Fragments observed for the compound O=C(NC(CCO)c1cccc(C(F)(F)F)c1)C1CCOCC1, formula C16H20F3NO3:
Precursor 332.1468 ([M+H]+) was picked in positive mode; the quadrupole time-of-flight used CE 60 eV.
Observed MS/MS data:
67.055(0.065)
85.065(0.118)
91.055(0.090)
103.055(0.029)
109.045(0.335)
115.055(0.118)
116.062(0.190)
119.029(0.041)
127.036(0.057)
133.045(0.929)
139.035(0.049)
141.052(0.150)
145.045(0.168)
153.051(0.864)
159.042(1.000)
164.043(0.161)
165.051(0.412)
173.057(0.069)
183.042(0.028)
185.058(0.036)
Collision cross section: 173.8
